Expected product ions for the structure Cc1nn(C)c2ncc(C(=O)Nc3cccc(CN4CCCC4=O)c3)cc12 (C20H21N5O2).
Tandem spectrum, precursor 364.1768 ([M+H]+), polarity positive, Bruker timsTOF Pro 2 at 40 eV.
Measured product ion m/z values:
[346.166, 10] (C20H20N5O+)
[279.124, 36] (C16H15N4O+)
[264.101, 2]
[174.067, 26] (C9H8N3O+)
[173.059, 5]
[148.088, 3] (C8H10N3+)
[146.072, 6] (C8H8N3+)
[145.064, 7] (C10H9O+)
[132.045, 100] (C8H6NO+)
[104.050, 2] (C7H6N+)
[98.061, 4] (C5H8NO+)
